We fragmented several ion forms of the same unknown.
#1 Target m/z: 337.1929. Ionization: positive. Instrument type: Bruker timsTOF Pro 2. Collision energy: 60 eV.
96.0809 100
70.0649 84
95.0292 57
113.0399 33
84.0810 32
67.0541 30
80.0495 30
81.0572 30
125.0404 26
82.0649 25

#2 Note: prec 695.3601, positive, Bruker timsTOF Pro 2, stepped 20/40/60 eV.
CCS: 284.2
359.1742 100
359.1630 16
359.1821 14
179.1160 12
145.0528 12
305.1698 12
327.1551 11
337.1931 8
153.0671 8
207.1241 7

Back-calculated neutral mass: 336.1856 from 337.1929 as [M+H]+, 336.1854 from 695.3601 as [2M+Na]+.
- Write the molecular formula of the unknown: C18H25FN2O3
- Assign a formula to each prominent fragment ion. from the [M+H]+ precursor, 113.0399 C6H6FO+, 96.0809 C6H10N+, 95.0292 C6H4F+, 84.0810 C5H10N+, 70.0649 C4H8N+
- Identify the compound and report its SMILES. CC(C)(Oc1ccc(F)cc1)C(=O)N1CC(NC2CCOCC2)C1
